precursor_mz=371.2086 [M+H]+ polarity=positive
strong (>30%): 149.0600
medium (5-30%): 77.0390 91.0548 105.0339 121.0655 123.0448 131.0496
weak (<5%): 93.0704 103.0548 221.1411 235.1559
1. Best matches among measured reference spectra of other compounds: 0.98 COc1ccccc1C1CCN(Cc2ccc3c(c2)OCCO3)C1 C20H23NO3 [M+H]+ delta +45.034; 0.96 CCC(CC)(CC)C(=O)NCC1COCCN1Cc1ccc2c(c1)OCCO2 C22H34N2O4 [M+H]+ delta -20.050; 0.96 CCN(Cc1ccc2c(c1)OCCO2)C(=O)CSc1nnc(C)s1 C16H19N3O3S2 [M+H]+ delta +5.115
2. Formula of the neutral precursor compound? C20H26N4O3
3. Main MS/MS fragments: 149.0600 C9H9O2+, 123.0448 C7H7O2+, 121.0655 C8H9O+, 105.0339 C7H5O+, 77.0390 C6H5+
4. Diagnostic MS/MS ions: 91.0548 = benzyl/tropylium, 77.0390 = phenyl
5. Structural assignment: CN(Cc1ccc2c(c1)OCCO2)c1cc(N2CCCC(CO)C2)ncn1
6. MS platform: Bruker timsTOF Pro 2
7. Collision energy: 60 eV
8. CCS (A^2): 190.8
